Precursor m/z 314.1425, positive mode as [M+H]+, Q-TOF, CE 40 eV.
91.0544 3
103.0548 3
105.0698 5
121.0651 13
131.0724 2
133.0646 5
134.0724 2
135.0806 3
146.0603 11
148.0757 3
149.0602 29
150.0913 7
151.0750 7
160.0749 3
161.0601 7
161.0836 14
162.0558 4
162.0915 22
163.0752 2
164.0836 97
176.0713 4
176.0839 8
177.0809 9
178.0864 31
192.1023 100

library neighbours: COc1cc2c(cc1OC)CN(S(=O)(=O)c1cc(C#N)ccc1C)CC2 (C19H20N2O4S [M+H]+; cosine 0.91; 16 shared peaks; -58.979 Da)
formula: C15H23NO4S
precursor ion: C15H24NO4S+
smiles: CCCCS(=O)(=O)N1CCc2cc(OC)c(OC)cc2C1
